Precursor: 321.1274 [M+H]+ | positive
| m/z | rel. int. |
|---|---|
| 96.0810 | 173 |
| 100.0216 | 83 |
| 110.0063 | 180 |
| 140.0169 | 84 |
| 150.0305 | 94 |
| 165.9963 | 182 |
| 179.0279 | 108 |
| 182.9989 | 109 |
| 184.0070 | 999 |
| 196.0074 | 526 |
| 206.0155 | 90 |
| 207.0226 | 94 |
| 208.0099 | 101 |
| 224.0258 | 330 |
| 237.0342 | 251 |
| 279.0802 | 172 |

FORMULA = C16H20N2O3S
PRECURSOR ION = C16H21N2O3S+
SMILES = c12nc3n(c(=O)c1c(C)c(C(=O)OC(C)C)s2)CCCCC3
INSTRUMENT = Bruker timsTOF Pro 2
COLLISION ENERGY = 60 eV
CCS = 178.0
